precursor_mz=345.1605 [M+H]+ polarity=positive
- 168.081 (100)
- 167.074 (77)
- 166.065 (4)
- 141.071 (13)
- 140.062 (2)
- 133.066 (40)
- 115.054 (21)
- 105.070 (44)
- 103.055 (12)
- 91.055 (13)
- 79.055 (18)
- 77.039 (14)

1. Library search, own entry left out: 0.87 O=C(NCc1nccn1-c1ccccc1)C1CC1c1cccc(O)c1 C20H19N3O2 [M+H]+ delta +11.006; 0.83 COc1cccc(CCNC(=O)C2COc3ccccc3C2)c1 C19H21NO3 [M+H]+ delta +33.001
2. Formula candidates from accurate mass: C22H20N2O2 (+2.2 ppm), C17H18F2N6 (-8.4 ppm), C13H27F2N2O2PS (+9.7 ppm); 64 CHNOPSFCl formulas within 10 ppm
3. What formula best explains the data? C22H20N2O2
4. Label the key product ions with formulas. 168.081 C12H10N+, 167.074 C12H9N+, 133.066 C9H9O+, 115.054 C9H7+, 105.070 C8H9+
5. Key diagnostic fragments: 91.055 = benzyl/tropylium; 77.039 = phenyl
6. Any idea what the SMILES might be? O=C(NC(c1ccccc1)c1cccnc1)C1OCCc2ccccc21
7. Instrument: Bruker timsTOF Pro 2
8. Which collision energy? 60 eV
9. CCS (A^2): 187.8
